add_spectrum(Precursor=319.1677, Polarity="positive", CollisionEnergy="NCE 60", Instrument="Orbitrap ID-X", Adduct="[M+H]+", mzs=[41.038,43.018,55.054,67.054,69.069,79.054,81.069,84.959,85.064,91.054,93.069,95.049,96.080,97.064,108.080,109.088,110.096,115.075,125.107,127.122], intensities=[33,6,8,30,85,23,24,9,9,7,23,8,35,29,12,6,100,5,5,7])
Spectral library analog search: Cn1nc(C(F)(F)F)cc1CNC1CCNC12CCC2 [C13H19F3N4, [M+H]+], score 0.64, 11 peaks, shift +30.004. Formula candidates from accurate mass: C11H24F2N2O6 (+0.6 ppm), C14H26N2O4S (-2.8 ppm), C12H20F2N6O2 (-3.6 ppm), C12H25F3N2O2S (+4.8 ppm), C22H22O2 (-4.9 ppm); 17 CHNOPSFCl formulas within 5 ppm. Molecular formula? C14H26N2O4S. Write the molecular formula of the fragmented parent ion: C14H27N2O4S+. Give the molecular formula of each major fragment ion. 110.096 C7H12N+, 97.064 C6H9O+, 96.080 C6H10N+, 93.069 C7H9+, 81.069 C6H9+, 69.069 C5H9+, 67.054 C5H7+, 41.038 C3H5+. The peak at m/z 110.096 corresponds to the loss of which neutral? C7H15NO4S. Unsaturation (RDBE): 3. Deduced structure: C1CCC2(N)CN(S(=O)(=O)CC3(OC)CCOCC3)CC12.
